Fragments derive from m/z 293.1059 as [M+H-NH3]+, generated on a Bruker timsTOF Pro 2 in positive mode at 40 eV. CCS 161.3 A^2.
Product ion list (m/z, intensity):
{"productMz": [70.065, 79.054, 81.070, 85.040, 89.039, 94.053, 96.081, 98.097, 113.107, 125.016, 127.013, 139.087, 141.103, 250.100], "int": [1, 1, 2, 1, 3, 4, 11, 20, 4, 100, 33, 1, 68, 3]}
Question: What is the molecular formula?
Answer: C15H20ClN3O2
Question: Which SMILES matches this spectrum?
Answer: C(=O)(Cc1ccccc1Cl)N1CCCCC1CNC(N)=O
Question: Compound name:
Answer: ({1-[2-(2-chlorophenyl)acetyl]piperidin-2-yl}methyl)urea
